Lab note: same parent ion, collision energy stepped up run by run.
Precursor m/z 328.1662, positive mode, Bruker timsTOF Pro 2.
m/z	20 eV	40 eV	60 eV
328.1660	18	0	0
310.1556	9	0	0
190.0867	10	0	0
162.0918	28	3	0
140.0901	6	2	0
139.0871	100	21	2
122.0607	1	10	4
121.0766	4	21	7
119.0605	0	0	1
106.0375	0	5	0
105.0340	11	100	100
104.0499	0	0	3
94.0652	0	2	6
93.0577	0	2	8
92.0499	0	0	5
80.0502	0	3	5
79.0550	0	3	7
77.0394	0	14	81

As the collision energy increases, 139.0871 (C7H11N2O+) gives way to 105.0340 (C7H5O+) as the dominant ion.
How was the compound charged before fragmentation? [M+H]+
Candidate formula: C18H21N3O3
Which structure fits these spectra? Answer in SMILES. CCC(NC(=O)c1ccccc1)C(=O)NCc1cccc(CO)n1
